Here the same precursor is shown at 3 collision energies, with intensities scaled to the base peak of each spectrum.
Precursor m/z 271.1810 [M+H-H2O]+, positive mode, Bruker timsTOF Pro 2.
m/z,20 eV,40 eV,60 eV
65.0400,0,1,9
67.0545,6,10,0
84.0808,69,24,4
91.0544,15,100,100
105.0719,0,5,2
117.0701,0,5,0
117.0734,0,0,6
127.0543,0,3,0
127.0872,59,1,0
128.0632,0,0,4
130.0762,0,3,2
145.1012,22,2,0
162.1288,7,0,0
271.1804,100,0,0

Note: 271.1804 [C17H23N2O+] is the top peak at low CE, replaced by 91.0544 [C7H7+] once the energy is high.
1. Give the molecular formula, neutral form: C17H24N2O2
2. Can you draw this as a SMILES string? C(c1ccccc1)C(NC(=O)NCC1(O)CCC1)C1CC1
